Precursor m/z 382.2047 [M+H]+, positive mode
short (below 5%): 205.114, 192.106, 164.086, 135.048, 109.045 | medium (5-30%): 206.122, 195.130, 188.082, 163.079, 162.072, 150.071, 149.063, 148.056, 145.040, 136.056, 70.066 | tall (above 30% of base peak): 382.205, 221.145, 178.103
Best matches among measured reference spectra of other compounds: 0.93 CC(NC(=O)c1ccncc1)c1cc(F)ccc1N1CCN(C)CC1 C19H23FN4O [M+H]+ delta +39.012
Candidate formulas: C10H27ClF3N9O (-1.3 ppm), C21H24FN5O (+2.5 ppm), C16H31NO9 (-6.4 ppm), C10H26F3N7O5 (+7.0 ppm); 50 CHNOPSFCl formulas within 10 ppm
Write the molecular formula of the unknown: C21H24FN5O
What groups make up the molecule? amide, tertiary amine, aniline nitrogen, benzene ring, piperazine, pyrazole, aryl fluoride
Structure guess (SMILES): CC(NC(=O)c1n[nH]c2ccccc12)c1cc(F)ccc1N1CCN(C)CC1
Instrument: Bruker timsTOF Pro 2
CE: stepped 20/40/60 eV
Collision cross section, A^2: 191.3
